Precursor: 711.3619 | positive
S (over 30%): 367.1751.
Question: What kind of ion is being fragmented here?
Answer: [2M+Na]+
Question: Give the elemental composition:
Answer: C18H24N4O3
Question: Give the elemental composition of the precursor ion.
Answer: C36H48N8NaO6+
Question: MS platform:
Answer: Bruker timsTOF Pro 2
Question: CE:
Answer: 20 eV
